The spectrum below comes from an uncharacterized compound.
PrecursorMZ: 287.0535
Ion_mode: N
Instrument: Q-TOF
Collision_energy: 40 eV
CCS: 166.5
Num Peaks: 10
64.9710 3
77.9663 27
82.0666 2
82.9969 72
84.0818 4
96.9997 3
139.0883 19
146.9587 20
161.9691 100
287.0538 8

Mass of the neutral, [M-H]- basis: 287.0535 + 1.0073 = 288.0608 Da
Searched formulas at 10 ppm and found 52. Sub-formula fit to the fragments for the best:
C11H16N2O3S2 +1.9 ppm, 100%
C8H17FN2O4S2 -2.1 ppm, 100%
C7H15F2N4O2PS -4.7 ppm, 100%
C8H14F2N2O5S +5.6 ppm, 100%
Rather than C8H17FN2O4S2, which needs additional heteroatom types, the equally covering C11H16N2O3S2 is selected (+1.9 ppm, RDBE 5).
Major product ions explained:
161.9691 C4H4NO2S2-, loss of C7H11NO
146.9587 C4H3O2S2-, loss of C7H12N2O
139.0883 C7H11N2O-, loss of C4H4O2S2
82.9969 C4H3S-, loss of C7H12N2O3S
77.9663 NO2S-, loss of C11H15NOS
Substructures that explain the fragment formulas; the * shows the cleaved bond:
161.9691 *NS(=O)(=O)c1cccs1
146.9587 *S(=O)(=O)c1cccs1
139.0883 *NCC(=O)NC1CCCC1
82.9969 *c1cccs1
So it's O=C(CNS(=O)(=O)c1cccs1)NC1CCCC1, which fits C11H16N2O3S2.
